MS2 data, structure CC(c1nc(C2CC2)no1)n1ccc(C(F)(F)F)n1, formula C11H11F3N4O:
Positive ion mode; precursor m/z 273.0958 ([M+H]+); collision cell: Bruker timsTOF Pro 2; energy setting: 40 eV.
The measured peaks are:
<95.030, 6>
<117.026, 25>
<123.036, 7>
<137.032, 3>
<143.042, 100>
<163.048, 32>
Ion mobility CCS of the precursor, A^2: 154.5
